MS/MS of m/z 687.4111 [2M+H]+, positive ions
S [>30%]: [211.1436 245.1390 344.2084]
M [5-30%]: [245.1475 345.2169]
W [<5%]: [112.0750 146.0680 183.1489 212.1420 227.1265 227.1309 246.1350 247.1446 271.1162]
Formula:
C18H25N5O2
Formula, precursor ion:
C36H51N10O4+
Can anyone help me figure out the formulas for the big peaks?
344.2084 C18H26N5O2+, 245.1390 C13H17N4O+, 211.1436 C11H19N2O2+
Equivalents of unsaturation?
9
Predicted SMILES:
CC(C)CNC(=O)N1CCCC(C(=O)Nc2cccc3[nH]cnc23)C1
Instrument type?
Bruker timsTOF Pro 2
CE:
40 eV
Collision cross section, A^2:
267.7
